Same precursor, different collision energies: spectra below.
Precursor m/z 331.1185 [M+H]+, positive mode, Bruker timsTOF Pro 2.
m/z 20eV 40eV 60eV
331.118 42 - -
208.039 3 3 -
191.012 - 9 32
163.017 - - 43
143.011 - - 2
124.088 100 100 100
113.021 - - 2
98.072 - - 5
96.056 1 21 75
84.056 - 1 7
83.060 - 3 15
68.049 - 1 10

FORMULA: C14H14F4N4O
SMILES: FC(F)(F)c1ccc(F)c(C(=O)NC(CC)c2nc(C)n[nH]2)c1
